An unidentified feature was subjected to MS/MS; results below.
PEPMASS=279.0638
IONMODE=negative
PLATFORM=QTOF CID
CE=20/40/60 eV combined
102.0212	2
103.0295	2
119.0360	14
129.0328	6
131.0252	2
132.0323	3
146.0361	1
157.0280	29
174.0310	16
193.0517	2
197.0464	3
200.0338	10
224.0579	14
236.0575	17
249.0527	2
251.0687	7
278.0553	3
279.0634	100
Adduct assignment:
[M-H]-
Neutral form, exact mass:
280.0709
Top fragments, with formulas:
251.0687 C12H7N6O-; 200.0338 C9H4N4O2-; 119.0360 C5H3N4-
Calculated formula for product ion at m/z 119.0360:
C5H3N4-
What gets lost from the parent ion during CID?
CO (carbon monoxide) to 251.0687
Predicted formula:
C13H8N6O2
Canonical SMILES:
O=c1[nH]c2cccc(-c3nc(-c4ccncn4)no3)c2[nH]1
